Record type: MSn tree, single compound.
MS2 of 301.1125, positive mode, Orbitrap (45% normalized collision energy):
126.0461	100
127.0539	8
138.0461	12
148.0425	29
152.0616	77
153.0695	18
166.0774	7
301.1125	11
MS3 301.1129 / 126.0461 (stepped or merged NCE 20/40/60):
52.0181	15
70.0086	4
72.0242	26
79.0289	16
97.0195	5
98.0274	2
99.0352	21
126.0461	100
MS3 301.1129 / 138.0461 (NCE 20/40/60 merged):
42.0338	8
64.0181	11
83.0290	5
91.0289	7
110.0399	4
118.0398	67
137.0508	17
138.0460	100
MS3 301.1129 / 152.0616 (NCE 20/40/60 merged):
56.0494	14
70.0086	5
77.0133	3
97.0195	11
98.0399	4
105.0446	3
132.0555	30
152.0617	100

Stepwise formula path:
C12H18FN4O2S+, minus C7H13NO2S gives C5H5FN3+
C12H18FN4O2S+, minus C6H13NO2S gives C6H5FN3+
C12H18FN4O2S+, minus C5H11NO2S gives C7H7FN3+
adduct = [M+H]+
formula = C12H17FN4O2S
smiles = CN(CC1CN(c2ncncc2F)C1)S(=O)(=O)C1CC1
